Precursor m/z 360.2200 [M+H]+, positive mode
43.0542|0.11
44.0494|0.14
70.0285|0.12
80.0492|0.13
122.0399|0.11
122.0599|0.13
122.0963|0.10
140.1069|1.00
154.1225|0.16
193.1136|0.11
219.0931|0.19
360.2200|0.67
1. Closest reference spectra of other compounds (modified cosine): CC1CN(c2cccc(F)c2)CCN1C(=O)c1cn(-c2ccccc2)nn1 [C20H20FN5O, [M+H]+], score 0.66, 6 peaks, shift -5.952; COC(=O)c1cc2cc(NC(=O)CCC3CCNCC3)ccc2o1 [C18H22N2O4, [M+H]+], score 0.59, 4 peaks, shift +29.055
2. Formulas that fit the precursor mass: C21H30ClN3 (-0.3 ppm), C10H29N7O7 (-0.3 ppm), C16H27F2N5O2 (-1.6 ppm), C19H26FN5O (+1.6 ppm), C22H25N5 (+4.8 ppm); 14 CHNOPSFCl formulas within 5 ppm
3. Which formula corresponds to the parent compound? C19H26FN5O
4. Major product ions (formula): 219.0931 C12H12FN2O+, 193.1136 C11H14FN2+, 122.0399 C7H5FN+, 80.0492 C5H6N+, 70.0285 C3H4NO+, 44.0494 C2H6N+, 43.0542 C3H7+
5. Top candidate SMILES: CC(C)CCn1cc(C(=O)N2CCN(c3cccc(F)c3)CC2C)nn1
6. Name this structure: 4-(3-fluorophenyl)-2-methyl-1-[1-(3-methylbutyl)-1H-1,2,3-triazole-4-carbonyl]piperazine
7. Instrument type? Orbitrap ID-X, MSn scans merged into one pseudo-MS2
8. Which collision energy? NCE 15/20/40/60 merged
